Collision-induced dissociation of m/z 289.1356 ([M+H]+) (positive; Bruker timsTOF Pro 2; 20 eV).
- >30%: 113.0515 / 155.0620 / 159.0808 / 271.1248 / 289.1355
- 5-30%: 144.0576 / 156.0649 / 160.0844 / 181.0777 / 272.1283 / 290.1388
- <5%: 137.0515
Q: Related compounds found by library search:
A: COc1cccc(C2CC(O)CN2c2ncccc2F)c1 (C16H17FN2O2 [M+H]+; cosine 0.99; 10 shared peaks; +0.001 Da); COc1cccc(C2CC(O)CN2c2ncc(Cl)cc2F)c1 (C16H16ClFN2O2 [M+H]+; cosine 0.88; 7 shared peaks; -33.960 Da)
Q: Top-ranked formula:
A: C16H17FN2O2
Q: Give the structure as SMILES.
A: c1c(OC)cccc1C1CC(O)CN1c1ccc(F)cn1
